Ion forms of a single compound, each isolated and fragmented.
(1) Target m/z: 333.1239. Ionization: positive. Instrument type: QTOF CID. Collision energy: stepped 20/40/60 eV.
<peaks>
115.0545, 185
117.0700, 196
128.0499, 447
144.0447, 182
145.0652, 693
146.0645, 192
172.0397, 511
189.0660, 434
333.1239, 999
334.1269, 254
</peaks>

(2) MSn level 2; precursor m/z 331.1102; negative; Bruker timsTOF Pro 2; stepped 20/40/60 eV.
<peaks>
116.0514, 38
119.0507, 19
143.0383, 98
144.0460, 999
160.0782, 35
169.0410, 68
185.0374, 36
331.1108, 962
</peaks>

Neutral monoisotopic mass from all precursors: 332.1166 from 333.1239 as [M+H]+; 332.1175 from 331.1102 as [M-H]-.
1. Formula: C20H16N2O3
2. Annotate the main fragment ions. from the [M+H]+ precursor, 189.0660 C10H9N2O2+, 172.0397 C10H6NO2+, 145.0652 C10H9O+, 128.0499 C9H6N+, 117.0700 C9H9+
3. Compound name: N-[1-(1-benzofuran-2-yl)ethyl]-1-oxo-1,2-dihydroisoquinoline-4-carboxamide
4. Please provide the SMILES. CC(NC(=O)c1c[nH]c(=O)c2ccccc12)c1cc2ccccc2o1
